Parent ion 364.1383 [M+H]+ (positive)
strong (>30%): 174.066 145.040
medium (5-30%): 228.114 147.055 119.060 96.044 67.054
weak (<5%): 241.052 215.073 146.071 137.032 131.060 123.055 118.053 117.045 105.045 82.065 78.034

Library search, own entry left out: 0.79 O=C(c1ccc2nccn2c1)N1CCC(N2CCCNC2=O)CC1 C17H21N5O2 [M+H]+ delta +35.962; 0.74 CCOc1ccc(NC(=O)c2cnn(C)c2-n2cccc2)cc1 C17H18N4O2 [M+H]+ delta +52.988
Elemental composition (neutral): C17H16F3N5O
Assigned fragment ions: 228.114 C13H14N3O+; 174.066 C9H8N3O+; 147.055 C8H7N2O+; 146.071 C8H8N3+; 145.040 C8H5N2O+; 119.060 C7H7N2+; 96.044 C5H6NO+; 67.054 C5H7+
Inferred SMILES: O=C(c1cnc2ccccn12)N1CCC(n2ccc(C(F)(F)F)n2)CC1
MS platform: Orbitrap ID-X
CE: NCE 60%
